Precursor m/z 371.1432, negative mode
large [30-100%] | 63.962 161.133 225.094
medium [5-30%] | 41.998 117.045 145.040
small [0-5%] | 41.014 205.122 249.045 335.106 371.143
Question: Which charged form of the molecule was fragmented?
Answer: [M-H]-
Question: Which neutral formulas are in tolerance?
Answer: C20H24N2O3S (-0.8 ppm), C12H28N4O5S2 (+1.0 ppm), C18H18F2N6O (-1.4 ppm), C10H20ClF3N10 (-2.2 ppm); 44 CHNOPSFCl formulas within 5 ppm
Question: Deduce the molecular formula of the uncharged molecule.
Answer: C20H24N2O3S
Question: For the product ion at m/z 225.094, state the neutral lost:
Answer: C8H6N2O
Question: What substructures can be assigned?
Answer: lactam, aniline nitrogen, sulfonamide, benzene ring
Question: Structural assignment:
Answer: Cc1cc(C(C)(C)C)cc(C)c1S(=O)(=O)N1CC(=O)Nc2ccccc21
Question: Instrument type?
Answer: Orbitrap ID-X, MSn scans merged into one pseudo-MS2
Question: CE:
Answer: merged NCE 15/20/40/60
